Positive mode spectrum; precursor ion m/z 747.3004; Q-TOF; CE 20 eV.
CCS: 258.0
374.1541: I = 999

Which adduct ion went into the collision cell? [2M+H]+. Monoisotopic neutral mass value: 373.1460. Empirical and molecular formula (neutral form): C19H23N3O3S.
